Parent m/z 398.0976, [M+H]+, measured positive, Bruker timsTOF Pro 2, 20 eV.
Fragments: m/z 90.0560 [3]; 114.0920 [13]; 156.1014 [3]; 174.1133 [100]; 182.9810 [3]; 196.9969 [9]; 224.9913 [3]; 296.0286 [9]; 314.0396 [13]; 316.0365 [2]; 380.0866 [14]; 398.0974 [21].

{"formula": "C18H24BrNO4", "name": "3-[3-(4-bromo-3-methylphenyl)-N-(oxan-4-yl)propanamido]propanoic acid", "smiles": "Cc1cc(CCC(=O)N(CCC(=O)O)C2CCOCC2)ccc1Br"}
